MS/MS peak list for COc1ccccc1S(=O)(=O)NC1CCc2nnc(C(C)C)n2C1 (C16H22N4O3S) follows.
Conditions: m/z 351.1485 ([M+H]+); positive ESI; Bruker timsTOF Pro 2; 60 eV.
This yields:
77.039 100
78.035 9
79.055 15
95.050 11
95.061 9
110.072 26
122.072 22
124.088 10
125.096 92
136.088 7
138.103 51
148.088 66
152.119 17
162.104 9
164.118 28
179.130 15
